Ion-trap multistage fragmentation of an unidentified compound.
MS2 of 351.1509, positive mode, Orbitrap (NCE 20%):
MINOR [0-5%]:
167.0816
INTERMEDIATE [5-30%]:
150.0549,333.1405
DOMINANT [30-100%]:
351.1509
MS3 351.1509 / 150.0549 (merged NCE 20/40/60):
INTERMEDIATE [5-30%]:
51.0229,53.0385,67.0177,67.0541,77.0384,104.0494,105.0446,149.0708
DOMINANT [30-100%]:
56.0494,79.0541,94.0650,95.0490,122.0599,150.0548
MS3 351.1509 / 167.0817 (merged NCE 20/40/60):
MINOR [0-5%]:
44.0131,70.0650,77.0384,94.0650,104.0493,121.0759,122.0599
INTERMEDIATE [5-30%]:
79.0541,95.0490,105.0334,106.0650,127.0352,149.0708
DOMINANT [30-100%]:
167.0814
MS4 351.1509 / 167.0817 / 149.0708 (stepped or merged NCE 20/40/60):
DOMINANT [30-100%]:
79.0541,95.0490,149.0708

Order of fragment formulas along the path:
C18H21F2N2O3+, minus C10H13F2NO gives C8H8NO2+
C18H21F2N2O3+, minus C10H10F2O gives C8H11N2O2+, minus H2O gives C8H9N2O+
1. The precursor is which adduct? [M+H]+
2. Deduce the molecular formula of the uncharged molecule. C18H20F2N2O3
3. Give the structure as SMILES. CCc1cc(C(=O)NC(CC)C(O)c2c(F)cccc2F)cc(=O)[nH]1
